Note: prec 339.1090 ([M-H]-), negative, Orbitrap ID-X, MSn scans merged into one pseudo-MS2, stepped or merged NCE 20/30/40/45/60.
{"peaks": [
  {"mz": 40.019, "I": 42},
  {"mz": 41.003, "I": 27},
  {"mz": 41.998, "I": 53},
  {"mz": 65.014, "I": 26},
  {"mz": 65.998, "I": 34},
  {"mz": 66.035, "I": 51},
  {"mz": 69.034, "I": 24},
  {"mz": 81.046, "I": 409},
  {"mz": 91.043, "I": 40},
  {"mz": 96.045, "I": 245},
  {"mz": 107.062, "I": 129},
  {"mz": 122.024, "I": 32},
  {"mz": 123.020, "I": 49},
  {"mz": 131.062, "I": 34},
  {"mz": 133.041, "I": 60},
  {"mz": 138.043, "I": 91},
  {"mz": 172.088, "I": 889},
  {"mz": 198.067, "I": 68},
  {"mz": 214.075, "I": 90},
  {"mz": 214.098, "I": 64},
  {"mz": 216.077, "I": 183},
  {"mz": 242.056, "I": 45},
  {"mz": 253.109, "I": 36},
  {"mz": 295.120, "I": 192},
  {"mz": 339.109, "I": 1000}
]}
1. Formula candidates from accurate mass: C9H21Cl2F3N6 (+1.7 ppm), C17H16N4O4 (-2.6 ppm), C7H20ClF3N8S (-2.8 ppm), C11H21ClF4N2O3 (-4.1 ppm); 37 CHNOPSFCl formulas within 5 ppm
2. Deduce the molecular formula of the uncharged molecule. C17H16N4O4
3. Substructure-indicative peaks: 41.998 = cyanate
4. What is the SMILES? Cc1noc(C)c1C(=O)Nc1cccc(-n2ncc(C(=O)O)c2C)c1
